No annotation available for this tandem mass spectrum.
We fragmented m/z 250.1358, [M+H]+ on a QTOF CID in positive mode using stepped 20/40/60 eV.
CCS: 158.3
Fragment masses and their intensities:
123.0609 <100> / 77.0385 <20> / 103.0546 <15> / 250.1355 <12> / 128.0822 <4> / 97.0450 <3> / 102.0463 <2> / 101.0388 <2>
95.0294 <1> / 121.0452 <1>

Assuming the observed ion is [M+H]+, M is 250.1358 - 1.0073 = 249.1285 Da.
Formula: C13H16FN3O, +3.1 ppm, RDBE 7 (one of 9 candidates at 10 ppm).
Annotated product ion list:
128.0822 C5H10N3O+, loss of C8H7F
123.0609 C8H8F+, loss of C5H9N3O
103.0546 C8H7+, loss of C5H10FN3O
97.0450 C6H6F+, loss of C7H11N3O
77.0385 C6H5+, loss of C7H12FN3O; phenyl
Interpreted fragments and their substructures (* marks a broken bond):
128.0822 *Nc1nnc(C(C)C)o1
123.0609 *Cc1ccc(C)c(F)c1
103.0546 *Cc1ccc(C)c(*)c1
97.0450 *c1ccc(*)c(F)c1
The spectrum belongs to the C13H16FN3O compound Cc1ccc(CNc2nnc(C(C)C)o2)cc1F.
